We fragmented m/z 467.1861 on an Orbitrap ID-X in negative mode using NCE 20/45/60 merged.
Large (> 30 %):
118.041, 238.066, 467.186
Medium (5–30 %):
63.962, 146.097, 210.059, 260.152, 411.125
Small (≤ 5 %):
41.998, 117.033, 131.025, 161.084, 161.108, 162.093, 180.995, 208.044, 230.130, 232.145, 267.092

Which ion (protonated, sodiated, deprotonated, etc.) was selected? [M-H]-
Possible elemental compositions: C17H35F2O10P (-0.5 ppm), C19H33FN2O8S (-1.7 ppm), C23H28N6O3S (-2.1 ppm), C19H37Cl2F3N2OS (-4.7 ppm), C17H26FN10O3P (+4.9 ppm); 128 CHNOPSFCl formulas within 5 ppm
Give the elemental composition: C23H28N6O3S
Proposed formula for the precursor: C23H27N6O3S-
Main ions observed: 238.066 C10H12N3O2S-; 118.041 C6H4N3-; 63.962 O2S-
Which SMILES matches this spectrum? CCC(C)n1nnc2cc(S(=O)(=O)N(C)CC(=O)NCCc3c[nH]c4ccccc34)ccc21
